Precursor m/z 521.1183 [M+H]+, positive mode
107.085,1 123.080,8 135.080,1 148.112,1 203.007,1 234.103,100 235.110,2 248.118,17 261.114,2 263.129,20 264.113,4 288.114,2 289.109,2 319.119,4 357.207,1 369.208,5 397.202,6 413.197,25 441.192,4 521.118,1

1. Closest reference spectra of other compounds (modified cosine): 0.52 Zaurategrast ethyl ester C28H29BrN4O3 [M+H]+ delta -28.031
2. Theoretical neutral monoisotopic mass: 520.1110
3. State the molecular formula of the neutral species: C26H25BrN4O3
4. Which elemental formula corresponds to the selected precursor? C26H26BrN4O3+
5. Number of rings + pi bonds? 16
6. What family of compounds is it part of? Amino acids, peptides, and analogues
7. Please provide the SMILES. O=C(O)C(Cc1ccc(Nc2nccc3ccncc23)cc1)NC1=C(Br)C(=O)C12CCCCC2
8. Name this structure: Zaurategrast
9. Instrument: Orbitrap ID-X
10. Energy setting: 30% (normalized)
